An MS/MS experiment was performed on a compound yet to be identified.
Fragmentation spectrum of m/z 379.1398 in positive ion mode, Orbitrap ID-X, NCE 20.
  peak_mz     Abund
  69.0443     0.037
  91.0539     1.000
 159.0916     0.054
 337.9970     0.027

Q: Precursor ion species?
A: [M+H]+
Q: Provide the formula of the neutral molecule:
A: C20H18N4O4
Q: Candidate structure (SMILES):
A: O=C(N=C(NC(=O)OCc1ccccc1)n1cccn1)OCc1ccccc1
